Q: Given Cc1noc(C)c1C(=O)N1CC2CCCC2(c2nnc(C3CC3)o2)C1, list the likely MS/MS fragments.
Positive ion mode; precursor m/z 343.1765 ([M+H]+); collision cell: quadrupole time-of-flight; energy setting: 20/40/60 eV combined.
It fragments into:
82.029 (268) C4H4NO+, 124.040 (469) C6H6NO2+, 203.119 (22) C12H15N2O+, 218.129 (36) C12H16N3O+, 220.145 (108) C12H18N3O+, 246.125 (399) C13H16N3O2+, 343.177 (1000) C18H23N4O3+
